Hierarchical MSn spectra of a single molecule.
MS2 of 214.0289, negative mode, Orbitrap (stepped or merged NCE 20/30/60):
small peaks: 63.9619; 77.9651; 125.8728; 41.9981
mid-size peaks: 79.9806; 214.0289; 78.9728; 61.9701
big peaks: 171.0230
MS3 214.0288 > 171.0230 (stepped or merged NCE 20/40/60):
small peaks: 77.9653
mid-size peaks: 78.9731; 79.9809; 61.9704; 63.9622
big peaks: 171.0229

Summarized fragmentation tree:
C7H8N3O3S- -(CHNO)-> C6H7N2O2S-
adduct: [M-H]-
formula: C7H9N3O3S
smiles: S(=O)(=O)(NC(N)=O)c1ccc(N)cc1
name: Sulfacarbamide
